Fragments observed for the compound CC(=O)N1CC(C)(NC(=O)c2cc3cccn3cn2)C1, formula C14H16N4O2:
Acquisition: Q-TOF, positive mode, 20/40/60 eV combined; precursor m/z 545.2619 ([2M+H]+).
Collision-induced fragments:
-----
273.1349/100.0 <C14H17N4O2+>
145.0408/16.7 <C8H5N2O+>
214.0986/8.8 <C12H12N3O+>
130.0855/5.5
118.0428/4.7
231.1255/2.7 <C12H15N4O+>
-----
Ion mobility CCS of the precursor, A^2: 223.0
